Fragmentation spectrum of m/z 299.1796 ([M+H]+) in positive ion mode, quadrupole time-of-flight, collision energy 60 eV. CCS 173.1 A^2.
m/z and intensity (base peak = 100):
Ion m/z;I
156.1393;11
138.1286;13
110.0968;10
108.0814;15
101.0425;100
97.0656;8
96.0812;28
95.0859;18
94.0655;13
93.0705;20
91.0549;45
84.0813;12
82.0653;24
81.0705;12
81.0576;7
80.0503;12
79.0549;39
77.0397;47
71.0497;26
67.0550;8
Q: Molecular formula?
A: C15H26N2O2S
Q: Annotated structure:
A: O=C(NCC1CCCS1)N1CCC(C2CCCO2)CC1
Q: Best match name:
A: 4-(oxolan-2-yl)-N-[(thiolan-2-yl)methyl]piperidine-1-carboxamide
